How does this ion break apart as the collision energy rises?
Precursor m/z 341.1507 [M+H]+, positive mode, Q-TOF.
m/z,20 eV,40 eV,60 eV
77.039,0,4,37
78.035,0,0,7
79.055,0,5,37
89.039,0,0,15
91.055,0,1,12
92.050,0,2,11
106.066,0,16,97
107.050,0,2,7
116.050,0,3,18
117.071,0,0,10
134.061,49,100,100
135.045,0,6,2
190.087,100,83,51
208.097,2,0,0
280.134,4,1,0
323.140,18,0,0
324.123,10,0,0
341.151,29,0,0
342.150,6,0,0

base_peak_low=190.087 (C11H12NO2+); base_peak_high=134.061 (C8H8NO+)
{"fragments": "324.123 C19H18NO4+; 323.140 C19H19N2O3+; 190.087 C11H12NO2+; 134.061 C8H8NO+; 116.050 C8H6N+; 106.066 C7H8N+; 92.050 C6H6N+; 91.055 C7H7+", "formula": "C19H20N2O4", "smiles": "NC(=O)c1cccc(COC(=O)c2cc3c([nH]c2=O)CCCCC3)c1"}
